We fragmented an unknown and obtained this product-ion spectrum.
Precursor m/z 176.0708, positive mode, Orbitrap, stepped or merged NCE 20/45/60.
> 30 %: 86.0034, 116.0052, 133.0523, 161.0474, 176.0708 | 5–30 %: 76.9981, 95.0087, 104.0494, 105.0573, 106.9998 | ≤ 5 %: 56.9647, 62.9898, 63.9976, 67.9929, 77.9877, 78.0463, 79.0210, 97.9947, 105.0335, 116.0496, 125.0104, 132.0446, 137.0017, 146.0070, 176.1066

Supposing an [M+H]+ ion, M works out to 176.0708 - 1.0073 = 175.0635 Da.
Unambiguously C10H9NO2: the only formula within 5 ppm (+1.1 ppm, RDBE 7).
Working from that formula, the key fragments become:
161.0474 C9H7NO2+, loss of a methyl radical (CH3)
133.0523 C8H7NO+, loss of C2H3O
Cleaved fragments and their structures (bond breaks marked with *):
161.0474 *Oc1c[nH]c(=O)c2ccccc12
This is 4-methoxy-2h-isoquinolin-1-one (C10H9NO2): c12ccccc1c(=O)[nH]cc2OC
